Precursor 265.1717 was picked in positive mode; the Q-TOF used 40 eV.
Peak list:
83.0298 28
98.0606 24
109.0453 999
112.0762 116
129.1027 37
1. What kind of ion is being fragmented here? [M+H]+
2. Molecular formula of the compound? C15H21FN2O
3. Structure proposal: CCC(NC1CCC(=O)N(C)C1)c1ccccc1F
4. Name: 5-{[1-(2-fluorophenyl)propyl]amino}-1-methylpiperidin-2-one
